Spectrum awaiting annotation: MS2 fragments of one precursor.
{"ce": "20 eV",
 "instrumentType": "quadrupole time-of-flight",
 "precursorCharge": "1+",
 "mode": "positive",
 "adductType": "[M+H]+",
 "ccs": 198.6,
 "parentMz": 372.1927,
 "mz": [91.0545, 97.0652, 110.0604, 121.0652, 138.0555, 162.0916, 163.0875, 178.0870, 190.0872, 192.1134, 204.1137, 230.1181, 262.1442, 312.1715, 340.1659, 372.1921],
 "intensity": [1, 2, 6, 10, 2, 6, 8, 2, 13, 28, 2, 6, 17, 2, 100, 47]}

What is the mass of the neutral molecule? 371.1845
Peak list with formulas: 340.1659 C19H22N3O3+, 262.1442 C15H20NO3+, 192.1134 C10H14N3O+, 190.0872 C11H12NO2+, 121.0652 C8H9O+
What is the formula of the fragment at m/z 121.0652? C8H9O+
What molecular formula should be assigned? C20H25N3O4
Write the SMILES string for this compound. C1CC(OC)(c2nc(C3CC3)no2)CCN1C(=O)COc1ccccc1C
